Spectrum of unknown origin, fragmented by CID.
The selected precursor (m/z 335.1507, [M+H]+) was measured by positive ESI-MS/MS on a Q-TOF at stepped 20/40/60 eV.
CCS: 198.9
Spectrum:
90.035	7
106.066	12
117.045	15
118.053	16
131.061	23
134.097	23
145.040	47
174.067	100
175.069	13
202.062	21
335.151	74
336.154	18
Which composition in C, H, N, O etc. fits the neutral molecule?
C19H18N4O2
Which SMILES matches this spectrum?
O=C(NCC(=O)N1CCCc2ccccc21)c1ccc2[nH]ncc2c1
Identify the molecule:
N-[2-oxo-2-(1,2,3,4-tetrahydroquinolin-1-yl)ethyl]-1H-indazole-5-carboxamide
